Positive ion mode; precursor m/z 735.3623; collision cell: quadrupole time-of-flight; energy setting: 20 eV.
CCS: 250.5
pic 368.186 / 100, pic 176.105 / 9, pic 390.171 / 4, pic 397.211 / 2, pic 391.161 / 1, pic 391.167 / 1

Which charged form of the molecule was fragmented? [2M+H]+
Chemical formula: C22H25NO4
Parent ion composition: C44H51N2O8+
In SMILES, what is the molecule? c1(C(C)(CC(=O)O)NC(=O)C2CCCc3ccccc32)cccc(OC)c1
